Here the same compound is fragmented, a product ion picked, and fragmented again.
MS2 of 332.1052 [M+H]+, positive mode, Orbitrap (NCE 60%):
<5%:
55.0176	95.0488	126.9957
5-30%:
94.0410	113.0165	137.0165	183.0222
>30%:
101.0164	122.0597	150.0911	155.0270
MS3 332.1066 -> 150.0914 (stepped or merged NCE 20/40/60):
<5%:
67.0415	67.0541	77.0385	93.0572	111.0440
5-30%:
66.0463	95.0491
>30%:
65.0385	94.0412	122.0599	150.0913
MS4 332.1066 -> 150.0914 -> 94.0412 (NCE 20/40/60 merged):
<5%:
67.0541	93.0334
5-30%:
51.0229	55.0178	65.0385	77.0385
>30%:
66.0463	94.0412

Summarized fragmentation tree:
C16H18N3O3S+ -(C7H6N2O2S)-> C9H12NO+ -(C3H6N)-> C6H6O+
{"formula": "C16H17N3O3S", "smiles": "CCOc1ccc(N2CC(C(=O)Nc3nccs3)CC2=O)cc1"}
